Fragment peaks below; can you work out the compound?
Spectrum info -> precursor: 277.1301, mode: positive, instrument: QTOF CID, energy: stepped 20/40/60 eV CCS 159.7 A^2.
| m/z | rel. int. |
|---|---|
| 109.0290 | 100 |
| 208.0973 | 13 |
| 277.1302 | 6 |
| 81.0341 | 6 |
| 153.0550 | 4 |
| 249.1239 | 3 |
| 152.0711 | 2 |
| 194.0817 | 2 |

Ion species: [M+H]+
Determine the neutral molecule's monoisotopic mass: 276.1222
Formula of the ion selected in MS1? C13H17N4O3+
What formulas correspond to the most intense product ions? 208.0973 C11H14NO3+; 109.0290 C6H5O2+; 81.0341 C5H5O+
Which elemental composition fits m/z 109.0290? C6H5O2+
Which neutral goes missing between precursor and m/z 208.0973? C2H3N3
Molecular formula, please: C13H16N4O3
Unsaturation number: 8
functional_groups: amide; morpholine; furan
Connectivity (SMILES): Cc1cc(C(=O)N2CCOC(Cn3ccnn3)C2)co1
